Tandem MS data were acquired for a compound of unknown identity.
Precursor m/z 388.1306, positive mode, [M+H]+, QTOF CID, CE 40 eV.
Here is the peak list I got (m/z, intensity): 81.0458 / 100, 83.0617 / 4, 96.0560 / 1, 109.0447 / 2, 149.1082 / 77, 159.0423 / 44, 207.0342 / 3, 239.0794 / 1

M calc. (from [M+H]+): 388.1306 - 1.0073 = 387.1233 Da
Mass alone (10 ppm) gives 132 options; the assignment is C17H20F3N3O2S, error +1.3 ppm, RDBE 8.
Subformula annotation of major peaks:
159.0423 C8H6F3+, loss of C9H15N3O2S
83.0617 C4H7N2+, loss of C13H14F3NO2S
Interpreted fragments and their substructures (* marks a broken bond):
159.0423 *Cc1cccc(C(F)(F)F)c1
83.0617 *Cc1ccn(*)n1
Everything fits O=S(=O)(Cc1cccc(C(F)(F)F)c1)NCc1ccn(C2CCCC2)n1, a C17H20F3N3O2S molecule.
